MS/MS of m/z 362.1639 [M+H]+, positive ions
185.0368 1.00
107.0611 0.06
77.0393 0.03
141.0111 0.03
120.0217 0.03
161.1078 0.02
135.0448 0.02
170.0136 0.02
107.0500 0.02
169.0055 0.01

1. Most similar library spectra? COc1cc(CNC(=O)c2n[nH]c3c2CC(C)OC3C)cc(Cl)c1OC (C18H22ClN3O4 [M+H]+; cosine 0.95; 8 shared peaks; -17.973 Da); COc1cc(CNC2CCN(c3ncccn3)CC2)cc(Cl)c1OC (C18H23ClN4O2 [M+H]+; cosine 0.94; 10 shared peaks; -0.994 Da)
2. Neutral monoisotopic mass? 361.1557
3. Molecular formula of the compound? C19H24ClN3O2
4. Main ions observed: 185.0368 C9H10ClO2+, 141.0111 C7H6ClO+, 107.0611 C6H7N2+, 77.0393 C6H5+
5. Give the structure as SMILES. c1c(CNC2CCN(c3ccccn3)CC2)cc(OC)c(OC)c1Cl
6. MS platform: Bruker timsTOF Pro 2
7. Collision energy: 40 eV
8. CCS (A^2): 180.9
